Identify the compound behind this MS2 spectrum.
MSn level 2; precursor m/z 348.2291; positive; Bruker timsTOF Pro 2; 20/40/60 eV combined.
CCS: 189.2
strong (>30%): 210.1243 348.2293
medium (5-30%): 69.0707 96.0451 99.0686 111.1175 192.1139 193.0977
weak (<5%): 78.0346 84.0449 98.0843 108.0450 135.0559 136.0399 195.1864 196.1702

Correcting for [M+H]+, the parent compound comes out at 348.2291 - 1.0073 = 347.2218 Da.
Within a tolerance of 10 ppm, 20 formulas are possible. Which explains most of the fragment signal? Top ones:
C12H29N9OS +0.7 ppm, 89%
C19H29N3O3 +2.7 ppm, 100%
C14H30ClN7O +5.1 ppm, 85%
C13H30N7O2P +5.7 ppm, 71%
C12H26FN9O2 +7.1 ppm, 71%
Note: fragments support C19H29N3O3 best. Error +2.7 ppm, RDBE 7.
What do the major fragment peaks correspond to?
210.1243 C10H16N3O2+, loss of C9H14O
193.0977 C10H13N2O2+, loss of C9H17NO
192.1139 C10H14N3O+, loss of C9H16O2
111.1175 C8H15+, loss of C11H15N3O3
99.0686 C5H9NO+, loss of C14H21N2O2
96.0451 C5H6NO+, loss of C14H24N2O2
69.0707 C5H9+, loss of C14H21N3O3
Fragment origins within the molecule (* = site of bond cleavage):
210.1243 *NCC(C)NC(=O)COc1cccnc1
193.0977 *CC(C)NC(=O)COc1cccnc1
111.1175 *C1CCC(C)(C)CC1
99.0686 *CC(=O)NC(C)C*
Everything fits n1cccc(OCC(=O)NC(C)CNC(=O)C2CCC(C)(C)CC2)c1, a C19H29N3O3 molecule.
